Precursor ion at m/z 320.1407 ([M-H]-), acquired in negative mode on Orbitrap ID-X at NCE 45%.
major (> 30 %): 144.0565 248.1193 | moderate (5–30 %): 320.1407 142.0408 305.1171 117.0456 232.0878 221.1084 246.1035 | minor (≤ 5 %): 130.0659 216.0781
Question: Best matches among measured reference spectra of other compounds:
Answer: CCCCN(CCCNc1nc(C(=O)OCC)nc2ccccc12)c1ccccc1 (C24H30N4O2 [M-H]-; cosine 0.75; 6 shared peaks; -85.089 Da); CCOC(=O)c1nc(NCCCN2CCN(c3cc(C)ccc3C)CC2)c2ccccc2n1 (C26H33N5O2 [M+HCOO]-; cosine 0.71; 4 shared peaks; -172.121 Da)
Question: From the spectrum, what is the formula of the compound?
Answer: C19H19N3O2
Question: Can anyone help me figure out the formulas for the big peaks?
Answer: 305.1171 C18H15N3O2-, 248.1193 C16H14N3-, 246.1035 C16H12N3-, 232.0878 C15H10N3-, 144.0565 C8H6N3-, 142.0408 C8H4N3-
Question: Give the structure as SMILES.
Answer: CCOC(=O)c1nc(NC(C)c2ccccc2)c2ccccc2n1
